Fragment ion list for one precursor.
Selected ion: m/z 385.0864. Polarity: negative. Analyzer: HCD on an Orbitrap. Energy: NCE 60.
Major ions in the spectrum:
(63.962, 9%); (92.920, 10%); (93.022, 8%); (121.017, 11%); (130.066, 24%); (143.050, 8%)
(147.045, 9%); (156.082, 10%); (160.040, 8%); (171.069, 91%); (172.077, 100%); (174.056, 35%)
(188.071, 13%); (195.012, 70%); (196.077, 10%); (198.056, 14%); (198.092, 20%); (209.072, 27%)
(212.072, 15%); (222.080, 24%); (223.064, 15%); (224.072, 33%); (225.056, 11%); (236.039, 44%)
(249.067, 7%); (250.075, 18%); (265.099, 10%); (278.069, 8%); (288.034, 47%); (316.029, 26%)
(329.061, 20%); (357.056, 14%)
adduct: [M-H]-
precursor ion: C19H17N2O5S-
fragments: 288.034 C14H10NO4S-; 236.039 C11H10NO3S-; 172.077 C11H10NO-
formula: C19H18N2O5S
groups: aniline nitrogen, sulfonamide, benzene ring
smiles: Cc1noc(C)c1-c1ccc(S(=O)(=O)Nc2ccc3c(c2)OCCO3)cc1
name: N-(2,3-DIHYDRO-1,4-BENZODIOXIN-6-YL)-4-(3,5-DIMETHYL-1,2-OXAZOL-4-YL)BENZENE-1-SULFONAMIDE
